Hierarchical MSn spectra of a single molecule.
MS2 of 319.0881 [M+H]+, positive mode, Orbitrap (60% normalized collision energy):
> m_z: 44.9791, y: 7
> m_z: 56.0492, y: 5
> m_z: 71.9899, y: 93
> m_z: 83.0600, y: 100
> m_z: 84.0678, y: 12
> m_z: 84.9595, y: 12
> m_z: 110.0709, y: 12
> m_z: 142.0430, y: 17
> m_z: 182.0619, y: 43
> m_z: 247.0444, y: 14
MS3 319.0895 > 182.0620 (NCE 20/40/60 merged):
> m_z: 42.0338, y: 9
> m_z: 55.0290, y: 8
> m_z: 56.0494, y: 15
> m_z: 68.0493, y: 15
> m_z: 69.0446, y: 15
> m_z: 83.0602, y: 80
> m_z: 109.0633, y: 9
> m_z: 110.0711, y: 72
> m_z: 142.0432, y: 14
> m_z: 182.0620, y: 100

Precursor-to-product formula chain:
C11H19N4O3S2+ -(C4H9O3S)-> C7H10N4S+
{"formula": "C11H18N4O3S2", "name": "1-(cyclopropanesulfonyl)-4-[3-(methoxymethyl)-1,2,4-thiadiazol-5-yl]piperazine", "smiles": "COCc1nsc(N2CCN(S(=O)(=O)C3CC3)CC2)n1"}
